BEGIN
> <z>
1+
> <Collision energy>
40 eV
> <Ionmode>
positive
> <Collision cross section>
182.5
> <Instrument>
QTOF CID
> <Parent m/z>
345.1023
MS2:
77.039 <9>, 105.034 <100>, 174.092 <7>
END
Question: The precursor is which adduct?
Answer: [M+H]+
Question: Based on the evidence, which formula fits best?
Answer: C16H16N4O3S
Question: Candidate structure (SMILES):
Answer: NC(=O)c1cnc(NC(=O)C2CCCN2C(=O)c2ccccc2)s1
